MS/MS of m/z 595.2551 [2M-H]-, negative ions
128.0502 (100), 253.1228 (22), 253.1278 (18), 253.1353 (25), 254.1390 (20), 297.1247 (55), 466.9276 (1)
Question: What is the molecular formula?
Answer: C17H18N2O3
Question: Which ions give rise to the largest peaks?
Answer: 297.1247 C17H17N2O3-; 253.1353 C16H17N2O-; 128.0502 C9H6N-
Question: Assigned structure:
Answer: CC1CCC(C(=O)O)CN1C(=O)c1cccc2cccnc12
Question: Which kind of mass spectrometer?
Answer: Bruker timsTOF Pro 2
Question: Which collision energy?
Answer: 60 eV
Question: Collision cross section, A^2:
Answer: 233.9
